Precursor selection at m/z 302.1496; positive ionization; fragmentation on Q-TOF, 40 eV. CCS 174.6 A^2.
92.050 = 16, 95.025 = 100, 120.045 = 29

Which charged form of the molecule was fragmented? [M+H]+. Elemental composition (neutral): C16H19N3O3. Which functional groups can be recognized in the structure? carboxylic acid; amide; benzene ring; pyrazole. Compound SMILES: CCC(CC)n1nccc1C(=O)Nc1cccc(C(=O)O)c1.
